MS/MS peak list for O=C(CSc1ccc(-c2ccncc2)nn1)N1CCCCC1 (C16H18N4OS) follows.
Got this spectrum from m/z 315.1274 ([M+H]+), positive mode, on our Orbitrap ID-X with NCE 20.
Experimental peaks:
| M/Z | RelativeIntensity |
| --- | --- |
| 86.0965 | 0.06 |
| 142.0687 | 0.02 |
| 202.0438 | 0.18 |
| 230.0388 | 0.62 |
| 315.1280 | 1.00 |
